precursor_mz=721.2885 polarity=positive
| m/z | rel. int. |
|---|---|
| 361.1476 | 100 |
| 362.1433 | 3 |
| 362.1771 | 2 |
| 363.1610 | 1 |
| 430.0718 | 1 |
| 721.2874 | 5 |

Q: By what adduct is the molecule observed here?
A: [2M+H]+
Q: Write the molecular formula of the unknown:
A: C18H18F2N4O2
Q: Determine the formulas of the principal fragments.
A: 361.1476 C18H19F2N4O2+
Q: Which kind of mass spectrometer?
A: Bruker timsTOF Pro 2
Q: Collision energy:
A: 20 eV
Q: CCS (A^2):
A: 248.0
